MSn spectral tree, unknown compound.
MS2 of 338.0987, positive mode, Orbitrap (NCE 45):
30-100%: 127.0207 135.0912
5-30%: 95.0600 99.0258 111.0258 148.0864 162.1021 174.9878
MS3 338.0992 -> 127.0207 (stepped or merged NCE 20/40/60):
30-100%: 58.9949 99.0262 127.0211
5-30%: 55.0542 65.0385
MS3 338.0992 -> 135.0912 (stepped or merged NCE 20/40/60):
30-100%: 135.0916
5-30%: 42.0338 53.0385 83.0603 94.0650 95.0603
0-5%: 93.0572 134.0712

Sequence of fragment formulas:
C15H20N3O2S2+ -(C7H9NO2S2)-> C8H11N2+
Ion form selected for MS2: [M+H]+. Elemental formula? C15H19N3O2S2. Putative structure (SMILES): Cc1cc(C)c(S(=O)(=O)N2CCC=C(c3cnn(C)c3)C2)s1.
